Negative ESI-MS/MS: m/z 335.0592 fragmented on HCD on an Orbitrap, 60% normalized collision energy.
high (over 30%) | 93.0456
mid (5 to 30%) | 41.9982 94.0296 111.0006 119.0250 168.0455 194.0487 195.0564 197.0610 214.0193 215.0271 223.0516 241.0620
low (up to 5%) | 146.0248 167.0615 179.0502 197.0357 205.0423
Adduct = [M-H]-
Neutral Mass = 336.0666
Precursor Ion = C19H12ClN2O2-
Fragments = 223.0516 C13H7N2O2-; 195.0564 C12H7N2O-; 93.0456 C5H5N2-
Diagnostic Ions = 41.9982 = cyanate
Formula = C19H13ClN2O2
Rdbe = 14
Groups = amide; ketone; benzene ring; pyridine; aryl chloride
Smiles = c1cc(C(=O)c2ccccc2C(=O)Nc2ccncc2)ccc1Cl
